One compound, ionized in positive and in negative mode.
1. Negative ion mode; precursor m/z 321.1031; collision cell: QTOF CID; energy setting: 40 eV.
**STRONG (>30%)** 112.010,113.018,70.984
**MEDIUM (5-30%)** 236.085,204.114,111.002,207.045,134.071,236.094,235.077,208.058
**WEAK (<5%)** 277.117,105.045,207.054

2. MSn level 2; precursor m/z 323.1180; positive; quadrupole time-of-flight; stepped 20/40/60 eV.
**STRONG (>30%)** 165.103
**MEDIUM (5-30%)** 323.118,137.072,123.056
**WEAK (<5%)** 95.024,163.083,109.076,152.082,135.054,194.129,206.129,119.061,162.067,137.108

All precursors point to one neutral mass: 322.1104 from 321.1031 as [M-H]-, 322.1107 from 323.1180 as [M+H]+.
Q: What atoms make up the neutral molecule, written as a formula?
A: C14H18N4O3S
Q: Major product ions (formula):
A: from the [M+H]+ precursor, 165.103 C9H13N2O+, 152.082 C7H10N3O+, 137.072 C7H9N2O+, 123.056 C6H7N2O+, 109.076 C6H9N2+
Q: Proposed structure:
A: CCn1cc(C(=O)NCc2nc(C(=O)O)cs2)c(C(C)C)n1
Q: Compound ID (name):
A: 2-({[1-ethyl-3-(propan-2-yl)-1H-pyrazol-4-yl]formamido}methyl)-1,3-thiazole-4-carboxylic acid
